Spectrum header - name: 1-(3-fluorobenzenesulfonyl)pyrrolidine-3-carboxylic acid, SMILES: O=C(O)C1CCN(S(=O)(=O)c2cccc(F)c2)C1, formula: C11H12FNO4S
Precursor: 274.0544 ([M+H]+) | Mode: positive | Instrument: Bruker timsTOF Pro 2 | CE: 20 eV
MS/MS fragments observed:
95.029:10[C6H4F+] 158.992:31[C6H4FO2S+] 228.049:100[C10H11FNO2S+] 256.044:30[C11H11FNO3S+]
Ion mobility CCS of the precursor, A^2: 151.1
